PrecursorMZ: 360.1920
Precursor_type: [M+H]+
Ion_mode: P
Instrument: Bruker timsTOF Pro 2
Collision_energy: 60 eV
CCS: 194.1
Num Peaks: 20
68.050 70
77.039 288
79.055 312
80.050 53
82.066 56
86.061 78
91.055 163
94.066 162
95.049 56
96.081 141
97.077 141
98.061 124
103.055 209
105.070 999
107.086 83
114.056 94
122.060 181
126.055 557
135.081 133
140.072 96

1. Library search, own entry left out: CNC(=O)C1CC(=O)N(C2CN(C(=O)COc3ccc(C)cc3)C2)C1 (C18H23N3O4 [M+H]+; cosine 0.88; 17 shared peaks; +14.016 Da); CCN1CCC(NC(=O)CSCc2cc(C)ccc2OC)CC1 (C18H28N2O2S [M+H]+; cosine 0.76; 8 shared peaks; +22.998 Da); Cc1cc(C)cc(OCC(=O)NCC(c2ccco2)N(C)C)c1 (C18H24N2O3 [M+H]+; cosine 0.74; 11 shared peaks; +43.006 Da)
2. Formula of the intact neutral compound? C19H25N3O4
3. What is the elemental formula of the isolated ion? C19H26N3O4+
4. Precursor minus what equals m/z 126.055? C13H18N2O2
5. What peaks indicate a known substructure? 77.039 = phenyl
6. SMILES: CNC(=O)C1CC(=O)N(C2CN(C(=O)COc3cc(C)cc(C)c3)C2)C1
